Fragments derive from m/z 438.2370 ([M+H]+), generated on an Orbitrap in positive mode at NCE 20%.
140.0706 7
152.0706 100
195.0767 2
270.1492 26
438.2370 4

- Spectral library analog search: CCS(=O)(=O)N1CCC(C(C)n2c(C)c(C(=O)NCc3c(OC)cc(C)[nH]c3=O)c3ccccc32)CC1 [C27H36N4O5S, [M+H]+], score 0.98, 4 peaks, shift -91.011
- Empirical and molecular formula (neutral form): C25H31N3O4
- Give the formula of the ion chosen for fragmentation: C25H32N3O4+
- Putative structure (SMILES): COc1cc(C)[nH]c(=O)c1CNC(=O)c1c(C)n(C(C)C2CCOCC2)c2ccccc12
